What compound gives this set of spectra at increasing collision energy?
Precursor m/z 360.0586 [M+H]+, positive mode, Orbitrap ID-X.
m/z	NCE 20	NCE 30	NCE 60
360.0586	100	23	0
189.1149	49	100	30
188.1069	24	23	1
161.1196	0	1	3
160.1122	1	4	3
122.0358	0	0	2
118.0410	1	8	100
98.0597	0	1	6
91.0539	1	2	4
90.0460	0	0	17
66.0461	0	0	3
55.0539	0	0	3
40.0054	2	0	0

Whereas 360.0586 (C18H19BrNO2+) is the most intense fragment under gentle conditions, 118.0410 (C8H6O+) prevails under harsh ones.
Q: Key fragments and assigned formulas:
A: 189.1149 C12H15NO+; 188.1069 C12H14NO+; 118.0410 C8H6O+; 90.0460 C7H6+
Q: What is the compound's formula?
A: C18H18BrNO2
Q: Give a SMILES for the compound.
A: O=C(c1ccc(COc2ccc(Br)cc2)cc1)N1CCCC1
Q: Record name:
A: 1-{4-[(4-bromophenoxy)methyl]benzoyl}pyrrolidine
